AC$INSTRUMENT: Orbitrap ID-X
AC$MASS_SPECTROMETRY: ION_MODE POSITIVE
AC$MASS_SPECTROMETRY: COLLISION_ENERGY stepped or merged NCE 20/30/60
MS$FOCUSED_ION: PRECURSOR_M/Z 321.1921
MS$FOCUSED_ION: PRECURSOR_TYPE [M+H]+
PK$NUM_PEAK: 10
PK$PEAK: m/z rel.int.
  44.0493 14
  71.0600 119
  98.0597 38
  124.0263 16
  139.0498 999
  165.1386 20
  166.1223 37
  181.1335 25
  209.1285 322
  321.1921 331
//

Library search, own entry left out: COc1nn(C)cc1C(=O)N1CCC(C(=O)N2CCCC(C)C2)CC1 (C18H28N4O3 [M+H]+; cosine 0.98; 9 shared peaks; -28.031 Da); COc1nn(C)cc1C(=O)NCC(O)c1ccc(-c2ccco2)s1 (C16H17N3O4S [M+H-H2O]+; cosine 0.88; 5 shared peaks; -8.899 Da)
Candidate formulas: C16H24N4O3 (-0.1 ppm), C11H25ClN8O (+2.6 ppm), C15H28O7 (+4.1 ppm); 10 CHNOPSFCl formulas within 5 ppm
Top-ranked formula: C16H24N4O3
Canonical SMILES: COc1nn(C)cc1C(=O)N1CCC(C(=O)N2CCCC2)CC1
